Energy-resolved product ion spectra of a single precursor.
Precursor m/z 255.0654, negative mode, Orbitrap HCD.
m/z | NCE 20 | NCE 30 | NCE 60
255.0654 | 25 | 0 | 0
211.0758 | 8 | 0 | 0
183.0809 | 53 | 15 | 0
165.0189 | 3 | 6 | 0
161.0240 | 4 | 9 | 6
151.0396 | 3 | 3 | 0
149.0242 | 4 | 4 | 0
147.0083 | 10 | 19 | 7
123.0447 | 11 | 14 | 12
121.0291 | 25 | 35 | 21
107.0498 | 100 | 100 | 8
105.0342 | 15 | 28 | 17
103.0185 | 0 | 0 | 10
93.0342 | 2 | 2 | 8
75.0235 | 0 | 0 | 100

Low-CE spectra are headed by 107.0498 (C7H7O-); high-CE spectra are headed by 75.0235 (C6H3-).
What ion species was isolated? [M-H]-. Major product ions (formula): 183.0809 C13H11O-, 147.0083 C8H3O3-, 123.0447 C7H7O2-, 121.0291 C7H5O2-, 107.0498 C7H7O-, 105.0342 C7H5O-, 75.0235 C6H3-. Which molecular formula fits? C15H12O4. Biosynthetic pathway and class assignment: Shikimates and Phenylpropanoids > Phenolic acids (C6-C1) > Simple phenolic acids. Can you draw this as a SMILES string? O=C(O)c1ccccc1C(=O)OCc1ccccc1. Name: Monobenzyl phthalate.
